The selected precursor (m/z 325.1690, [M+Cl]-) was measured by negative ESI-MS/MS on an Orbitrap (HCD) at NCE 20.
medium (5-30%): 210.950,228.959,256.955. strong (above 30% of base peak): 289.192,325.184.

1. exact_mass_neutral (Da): 290.1994
2. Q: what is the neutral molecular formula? C17H26N2O2
3. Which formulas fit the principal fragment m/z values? 289.192 C17H25N2O2-
4. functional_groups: amide; phenol; secondary amine; benzene ring; piperidine
5. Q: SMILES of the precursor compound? CCc1ccc(O)c(NC(=O)CC(C)C2CCCNC2)c1
